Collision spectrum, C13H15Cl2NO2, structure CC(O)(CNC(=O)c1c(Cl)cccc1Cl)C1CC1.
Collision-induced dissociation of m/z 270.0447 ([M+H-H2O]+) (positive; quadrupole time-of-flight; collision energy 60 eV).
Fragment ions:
[74.0155,0.23]
[79.0541,0.02]
[108.9847,1.00]
[144.9616,0.61]
CCS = 152.2
